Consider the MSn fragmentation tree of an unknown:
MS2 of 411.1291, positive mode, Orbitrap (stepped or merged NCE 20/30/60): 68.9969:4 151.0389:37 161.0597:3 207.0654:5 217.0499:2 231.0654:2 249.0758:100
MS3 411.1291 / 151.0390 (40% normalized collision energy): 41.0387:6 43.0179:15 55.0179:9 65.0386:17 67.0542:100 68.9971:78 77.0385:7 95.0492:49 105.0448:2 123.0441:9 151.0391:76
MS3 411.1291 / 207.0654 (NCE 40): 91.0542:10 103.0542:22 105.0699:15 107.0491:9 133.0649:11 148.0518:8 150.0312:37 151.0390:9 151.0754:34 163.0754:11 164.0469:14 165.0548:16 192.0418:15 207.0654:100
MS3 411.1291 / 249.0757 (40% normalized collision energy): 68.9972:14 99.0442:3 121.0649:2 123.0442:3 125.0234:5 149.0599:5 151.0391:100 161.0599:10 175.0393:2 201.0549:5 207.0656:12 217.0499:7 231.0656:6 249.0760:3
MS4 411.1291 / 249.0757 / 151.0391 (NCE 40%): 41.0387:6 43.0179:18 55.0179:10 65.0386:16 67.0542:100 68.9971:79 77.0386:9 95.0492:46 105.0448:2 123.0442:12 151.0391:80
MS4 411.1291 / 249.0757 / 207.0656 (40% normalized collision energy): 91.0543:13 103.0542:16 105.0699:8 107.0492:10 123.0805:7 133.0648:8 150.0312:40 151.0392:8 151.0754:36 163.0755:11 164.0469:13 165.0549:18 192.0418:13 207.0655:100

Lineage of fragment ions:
C19H23O10+, minus C11H16O7 gives C8H7O3+
C19H23O10+, minus C8H12O6 gives C11H11O4+
C19H23O10+, minus C6H10O5 gives C13H13O5+, minus C5H6O2 gives C8H7O3+
C19H23O10+, minus C6H10O5 gives C13H13O5+, minus C2H2O gives C11H11O4+
1. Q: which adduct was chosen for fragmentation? [M+H]+
2. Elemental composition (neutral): C19H22O10
3. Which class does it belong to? Organic oxygen compounds > Organooxygen compounds > Carbohydrates and carbohydrate conjugates
4. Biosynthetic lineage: Polyketides; Cyclic polyketides; 2-pyrone derivatives
5. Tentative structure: OC1C(O)C(CO)OC(Oc2cc(O)cc(C)c2-c2cc(OC)cc(=O)o2)C1O
6. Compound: Aloenin
